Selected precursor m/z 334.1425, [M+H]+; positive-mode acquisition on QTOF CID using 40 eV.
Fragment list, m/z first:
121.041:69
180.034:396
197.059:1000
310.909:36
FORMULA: C16H20ClN5O
FRAGMENTS: 197.059 C8H10ClN4+, 180.034 C8H7ClN3+
SMILES: CC1CC=CCC1NC(=O)NCCc1cnc2c(Cl)cnn2c1
NAME: rac-3-(2-{3-chloropyrazolo[1,5-a]pyrimidin-6-yl}ethyl)-1-[(1R,6R)-6-methylcyclohex-3-en-1-yl]urea
